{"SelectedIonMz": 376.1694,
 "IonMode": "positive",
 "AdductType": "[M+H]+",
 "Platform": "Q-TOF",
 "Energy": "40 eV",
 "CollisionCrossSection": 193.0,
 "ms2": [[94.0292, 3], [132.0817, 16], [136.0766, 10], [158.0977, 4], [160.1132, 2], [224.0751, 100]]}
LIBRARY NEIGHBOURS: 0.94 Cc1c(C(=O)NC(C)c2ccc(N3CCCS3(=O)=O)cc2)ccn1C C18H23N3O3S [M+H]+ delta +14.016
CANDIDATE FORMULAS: C17H19F2N7O (+0.6 ppm), C19H25N3O3S (+1.2 ppm), C15H25N3O8 (-5.4 ppm), C13H23FN7O3P (+9.9 ppm); 82 CHNOPSFCl formulas within 10 ppm
FORMULA: C19H25N3O3S
SMILES: C(=O)(NC(C)c1ccc(N2CCCS2(=O)=O)cc1)c1cccn1C(C)C
NAME: N-{1-[4-(1,1-dioxo-1lambda6,2-thiazolidin-2-yl)phenyl]ethyl}-1-(propan-2-yl)-1H-pyrrole-2-carboxamide
